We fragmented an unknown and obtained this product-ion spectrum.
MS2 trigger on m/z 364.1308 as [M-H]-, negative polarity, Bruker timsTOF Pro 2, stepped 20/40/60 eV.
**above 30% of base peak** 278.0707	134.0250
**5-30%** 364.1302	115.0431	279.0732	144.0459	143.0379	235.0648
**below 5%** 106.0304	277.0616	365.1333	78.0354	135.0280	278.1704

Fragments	144.0459 C9H6NO-, 143.0379 C9H5NO-, 134.0250 C7H4NO2-, 115.0431 C8H5N-, 106.0304 C6H4NO-
Formula	C20H19N3O4
Rdbe	13
Groups	amide, benzene ring, pyridine
Smiles	CN(C)C(=O)COc1ccc(NC(=O)c2cc3ccccc3c(=O)[nH]2)cc1
